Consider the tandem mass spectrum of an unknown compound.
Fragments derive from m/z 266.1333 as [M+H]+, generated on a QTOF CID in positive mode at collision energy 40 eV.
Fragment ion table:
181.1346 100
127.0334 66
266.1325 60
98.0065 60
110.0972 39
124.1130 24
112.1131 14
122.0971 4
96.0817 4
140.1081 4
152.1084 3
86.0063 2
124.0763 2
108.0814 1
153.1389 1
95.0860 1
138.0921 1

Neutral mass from [M+H]+: 266.1333 - 1.0073 = 265.1260 Da.
10 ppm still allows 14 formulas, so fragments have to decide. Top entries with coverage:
C10H20FN3O2S 0.0 ppm, 100%
C11H24NO2PS -1.9 ppm, 49%
C13H19N3OS +4.3 ppm, 100%
C10H17F2N3O3 +8.4 ppm, 61%
Equal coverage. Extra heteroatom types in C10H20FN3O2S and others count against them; C13H19N3OS stands (+4.3 ppm, RDBE 6).
Main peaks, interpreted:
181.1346 C10H17N2O+, loss of C3H3NS
127.0334 C5H7N2S+, loss of C8H13NO
124.1130 C8H14N+, loss of C5H6N2OS
122.0971 C8H12N+, loss of C5H8N2OS
112.1131 C7H14N+, loss of C6H6N2OS
110.0972 C7H12N+, loss of C6H8N2OS
98.0065 C4H4NS+, loss of C9H16N2O
Here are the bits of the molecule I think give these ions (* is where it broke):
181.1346 *CNC(=O)C12CCCN(CCC1)C2
124.1130 *C12CCCN(CCC1)C2
122.0971 *C12CCCN(CCC1)C2
98.0065 *Cc1nccs1
Match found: C13H19N3OS / O=C(NCc1nccs1)C12CCCN(CCC1)C2
